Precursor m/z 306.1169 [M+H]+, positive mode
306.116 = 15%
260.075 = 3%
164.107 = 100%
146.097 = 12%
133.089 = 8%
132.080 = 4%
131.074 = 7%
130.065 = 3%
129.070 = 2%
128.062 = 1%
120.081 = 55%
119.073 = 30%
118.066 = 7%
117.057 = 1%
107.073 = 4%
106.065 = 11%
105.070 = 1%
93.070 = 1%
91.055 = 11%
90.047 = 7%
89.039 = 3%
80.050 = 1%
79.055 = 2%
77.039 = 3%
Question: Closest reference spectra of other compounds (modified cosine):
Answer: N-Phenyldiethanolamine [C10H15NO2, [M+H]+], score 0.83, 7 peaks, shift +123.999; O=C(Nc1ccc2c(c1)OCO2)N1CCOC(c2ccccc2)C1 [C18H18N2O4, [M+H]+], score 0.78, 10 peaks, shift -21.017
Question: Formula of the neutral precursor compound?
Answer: C16H19NO3S
Question: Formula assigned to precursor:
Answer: C16H20NO3S+
Question: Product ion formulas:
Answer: 164.107 C10H14NO+, 146.097 C10H12N+, 133.089 C9H11N+, 120.081 C8H10N+, 119.073 C8H9N+, 106.065 C7H8N+, 91.055 C7H7+, 90.047 C7H6+
Question: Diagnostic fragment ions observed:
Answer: 91.055 = benzyl/tropylium
Question: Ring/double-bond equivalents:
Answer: 8
Question: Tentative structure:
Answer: O=S(=O)(Cc1cccc(NCCCO)c1)c1ccccc1
Question: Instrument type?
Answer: Bruker timsTOF Pro 2
Question: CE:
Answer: 20/40/60 eV combined
Question: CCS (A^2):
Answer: 170.9
